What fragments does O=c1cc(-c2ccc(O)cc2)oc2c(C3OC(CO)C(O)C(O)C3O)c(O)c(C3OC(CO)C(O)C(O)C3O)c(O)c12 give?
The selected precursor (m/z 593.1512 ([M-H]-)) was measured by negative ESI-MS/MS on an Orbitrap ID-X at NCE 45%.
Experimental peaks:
| m/z | rel. int. | ion |
|---|---|---|
| 353.065 | 100 | C19H13O7- |
| 383.076 | 55 | C20H15O8- |
| 325.070 | 11 | C18H13O6- |
| 473.107 | 8 | C23H21O11- |
| 297.075 | 8 | C17H13O5- |
| 365.065 | 7 | C20H13O7- |
| 395.076 | 7 | C21H15O8- |
| 311.055 | 6 | C17H11O6- |
